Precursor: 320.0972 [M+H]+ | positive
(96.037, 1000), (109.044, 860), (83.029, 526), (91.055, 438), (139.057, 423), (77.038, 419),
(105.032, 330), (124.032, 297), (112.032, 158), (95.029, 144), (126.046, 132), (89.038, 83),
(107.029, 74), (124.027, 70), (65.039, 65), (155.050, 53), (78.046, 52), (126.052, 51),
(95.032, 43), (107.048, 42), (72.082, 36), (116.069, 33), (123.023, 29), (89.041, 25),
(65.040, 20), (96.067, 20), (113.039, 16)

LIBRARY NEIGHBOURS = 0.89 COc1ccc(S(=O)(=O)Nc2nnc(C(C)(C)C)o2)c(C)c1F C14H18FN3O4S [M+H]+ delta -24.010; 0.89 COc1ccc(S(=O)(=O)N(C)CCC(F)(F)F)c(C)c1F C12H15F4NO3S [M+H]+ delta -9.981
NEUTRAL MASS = 319.0890
FORMULA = C13H18FNO5S
PRECURSOR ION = C13H19FNO5S+
FRAGMENTS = 124.032 C7H5FO+; 109.044 C7H6F+; 107.029 C7H4F+; 96.037 C6H5F+; 95.029 C6H4F+; 91.055 C7H7+; 89.038 C7H5+; 77.038 C6H5+
SMILES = CCCN(CC(=O)O)S(=O)(=O)c1ccc(OC)c(F)c1C
INSTRUMENT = Bruker timsTOF Pro 2
COLLISION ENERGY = 60 eV
CCS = 163.5
